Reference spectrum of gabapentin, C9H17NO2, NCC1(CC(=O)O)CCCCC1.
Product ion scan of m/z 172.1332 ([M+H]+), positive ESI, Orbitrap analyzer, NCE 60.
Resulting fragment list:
low abundance at m/z 43.018 [C2H3O+], 53.038 [C4H5+], 65.038 [C5H5+], 69.033 [C4H5O+], 71.049 [C4H7O+], 84.080 [C5H10N+], 110.096 [C7H12N+], 119.085 [C9H11+].
less abundant at m/z 41.038 [C3H5+], 55.054 [C4H7+], 69.069 [C5H9+], 79.054 [C6H7+], 81.069 [C6H9+], 93.069 [C7H9+], 95.049 [C6H7O+], 109.101 [C8H13+].
abundant at m/z 55.018 [C3H3O+], 67.054 [C5H7+], 91.054 [C7H7+], 95.085 [C7H11+].
